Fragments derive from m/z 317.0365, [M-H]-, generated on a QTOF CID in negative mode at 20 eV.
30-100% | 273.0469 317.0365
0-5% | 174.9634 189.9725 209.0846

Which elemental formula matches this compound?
C12H15ClN2O4S
Which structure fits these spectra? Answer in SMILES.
O=C(O)CN1CCN(S(=O)(=O)c2ccc(Cl)cc2)CC1
